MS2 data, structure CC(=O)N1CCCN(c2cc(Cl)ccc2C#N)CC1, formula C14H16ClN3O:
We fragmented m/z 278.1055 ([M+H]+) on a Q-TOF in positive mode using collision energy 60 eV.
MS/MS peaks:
strong (>30%): 144.068 [C9H8N2+] 165.022 [C8H6ClN2+] 179.037 [C9H8ClN2+] 138.011 [C7H5ClN+] 117.058 [C8H7N+] 111.000 [C6H4Cl+] 143.061 [C9H7N2+]
medium (5-30%): 130.065 [C9H8N+] 116.050 [C8H6N+] 102.034 [C7H4N+] 132.069 [C8H8N2+] 162.011 [C9H5ClN+] 164.026 [C9H7ClN+]
CCS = 159.1
